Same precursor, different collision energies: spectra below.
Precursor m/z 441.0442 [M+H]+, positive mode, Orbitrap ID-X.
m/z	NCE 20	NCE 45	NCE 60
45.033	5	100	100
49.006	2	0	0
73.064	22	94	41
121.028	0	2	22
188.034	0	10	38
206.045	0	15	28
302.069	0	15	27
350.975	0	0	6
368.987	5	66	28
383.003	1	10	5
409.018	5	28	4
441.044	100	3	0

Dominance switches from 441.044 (C21H18BrN2O4+) to 45.033 (C2H5O+) across the collision energy range.
Fragments: 409.018 C20H14BrN2O3+; 368.987 C17H10BrN2O3+; 302.069 C18H10N2O3+; 73.064 C4H9O+; 45.033 C2H5O+
Formula: C21H17BrN2O4
Smiles: COCCCn1c(-c2ccc(Br)cc2)nc2oc3ccccc3c(=O)c2c1=O
